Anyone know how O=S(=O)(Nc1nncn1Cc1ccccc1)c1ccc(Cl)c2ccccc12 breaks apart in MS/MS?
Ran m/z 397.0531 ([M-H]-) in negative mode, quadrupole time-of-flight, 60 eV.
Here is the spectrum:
Mass | 161.0167 | 201.0224 | 241.0289 | 264.9847 | 165.0454 | 177.0119 | 224.9762 | 103.9680
rel_int | 1.00 | 0.50 | 0.38 | 0.31 | 0.18 | 0.17 | 0.06 | 0.04
annotation | C10H6Cl- | - | - | - | - | - | - | -
Ion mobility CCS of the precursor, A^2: 202.9
